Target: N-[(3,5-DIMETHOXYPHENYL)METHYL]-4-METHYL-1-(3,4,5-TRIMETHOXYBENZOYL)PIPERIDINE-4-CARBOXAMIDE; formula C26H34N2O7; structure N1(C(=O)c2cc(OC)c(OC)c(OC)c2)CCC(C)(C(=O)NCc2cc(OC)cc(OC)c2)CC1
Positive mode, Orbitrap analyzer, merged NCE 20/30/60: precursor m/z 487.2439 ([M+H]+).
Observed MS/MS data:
Mz <- c(195.0651, 152.0468, 487.2431, 139.0754, 275.1751, 167.0704, 124.0519, 185.0809, 79.0542, 151.0753, 109.0648)
rel_int <- c(100, 9, 9, 8, 6, 5, 4, 3, 3, 3, 3)
ann <- c("C10H11O4+", "C8H8O3+", "C26H35N2O7+", "C8H11O2+", "C16H23N2O2+", "C9H11O3+", "C7H8O2+", NA, "C6H7+", "C9H11O2+", "C7H9O+")
